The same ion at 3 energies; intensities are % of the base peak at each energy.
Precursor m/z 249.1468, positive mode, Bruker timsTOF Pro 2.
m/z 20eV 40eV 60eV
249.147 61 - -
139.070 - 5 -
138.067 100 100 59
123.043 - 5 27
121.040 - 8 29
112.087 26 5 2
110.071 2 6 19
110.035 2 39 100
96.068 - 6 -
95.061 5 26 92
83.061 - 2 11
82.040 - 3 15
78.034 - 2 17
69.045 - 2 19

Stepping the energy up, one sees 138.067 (C6H8N3O+) lose its lead to 110.035 (C4H4N3O+).
What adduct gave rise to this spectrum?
[M+H]+
Top-ranked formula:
C11H16N6O
Assigned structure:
CCn1cc(NC(=O)Nc2c(C)n[nH]c2C)cn1
